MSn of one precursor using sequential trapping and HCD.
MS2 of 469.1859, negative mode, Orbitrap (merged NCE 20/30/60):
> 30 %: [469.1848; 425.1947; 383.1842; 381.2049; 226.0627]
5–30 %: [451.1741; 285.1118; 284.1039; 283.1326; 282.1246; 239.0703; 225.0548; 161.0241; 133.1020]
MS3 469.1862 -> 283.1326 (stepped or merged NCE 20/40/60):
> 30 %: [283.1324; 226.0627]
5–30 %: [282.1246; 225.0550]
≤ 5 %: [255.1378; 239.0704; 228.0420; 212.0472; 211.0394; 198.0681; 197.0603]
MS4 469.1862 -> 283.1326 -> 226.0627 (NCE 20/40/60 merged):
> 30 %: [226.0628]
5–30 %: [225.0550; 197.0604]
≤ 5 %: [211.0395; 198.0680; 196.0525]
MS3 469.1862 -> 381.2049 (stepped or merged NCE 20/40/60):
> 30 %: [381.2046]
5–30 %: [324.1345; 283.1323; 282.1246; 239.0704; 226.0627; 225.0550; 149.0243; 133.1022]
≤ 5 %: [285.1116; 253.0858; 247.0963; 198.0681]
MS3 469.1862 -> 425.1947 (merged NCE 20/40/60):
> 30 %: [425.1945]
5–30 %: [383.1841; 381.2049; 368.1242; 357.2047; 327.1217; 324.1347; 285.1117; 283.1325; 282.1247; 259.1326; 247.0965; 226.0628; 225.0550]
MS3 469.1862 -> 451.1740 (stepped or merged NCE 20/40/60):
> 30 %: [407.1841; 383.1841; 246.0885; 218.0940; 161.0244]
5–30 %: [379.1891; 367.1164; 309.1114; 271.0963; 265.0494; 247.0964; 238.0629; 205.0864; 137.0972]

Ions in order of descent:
C26H29O8- -(C8H10O5)-> C18H19O3- -(C4H9)-> C14H10O3-
C26H29O8- -(C2O4)-> C24H29O4-
C26H29O8- -(CO2)-> C25H29O6-
C26H29O8- -(H2O)-> C26H27O7-
- Adduct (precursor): [M-H]-
- Molecular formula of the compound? C26H30O8
- Compound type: Phenylpropanoids and polyketides > Depsides and depsidones
- Write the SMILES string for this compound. CCCCCC(=O)Cc1cc(O)cc2c1C(=O)Oc1cc(O)c(C(=O)O)c(CCCCC)c1O2
- What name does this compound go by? Physodic acid
